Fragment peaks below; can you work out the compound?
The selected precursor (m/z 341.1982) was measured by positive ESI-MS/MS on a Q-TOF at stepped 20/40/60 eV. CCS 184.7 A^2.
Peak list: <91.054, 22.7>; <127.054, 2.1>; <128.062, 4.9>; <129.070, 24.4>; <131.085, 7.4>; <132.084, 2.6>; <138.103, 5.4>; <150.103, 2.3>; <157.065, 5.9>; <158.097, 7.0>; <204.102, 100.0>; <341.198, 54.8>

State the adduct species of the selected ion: [M+H]+
Which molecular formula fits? C19H24N4O2
What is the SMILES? O=C(O)C1CN(Cc2nnc3n2CCCCC3)CC1c1ccccc1
